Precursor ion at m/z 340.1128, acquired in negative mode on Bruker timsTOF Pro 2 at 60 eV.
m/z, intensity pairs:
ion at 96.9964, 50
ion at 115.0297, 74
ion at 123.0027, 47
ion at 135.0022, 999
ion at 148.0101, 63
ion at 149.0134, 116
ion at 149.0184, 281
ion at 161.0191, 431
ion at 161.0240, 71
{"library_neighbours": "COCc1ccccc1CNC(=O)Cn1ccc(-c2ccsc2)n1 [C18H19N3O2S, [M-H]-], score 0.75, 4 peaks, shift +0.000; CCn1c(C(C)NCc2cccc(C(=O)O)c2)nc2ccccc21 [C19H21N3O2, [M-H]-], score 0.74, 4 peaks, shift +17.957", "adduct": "[M-H]-", "formula": "C18H19N3O2S", "fragments": "161.0191 C8H5N2S-; 149.0184 C7H5N2S-; 148.0101 C7H4N2S-", "groups": "amide; methoxy; benzene ring; thiophene; pyrazole", "smiles": "COCc1cccc(CNC(=O)Cn2ccc(-c3ccsc3)n2)c1"}
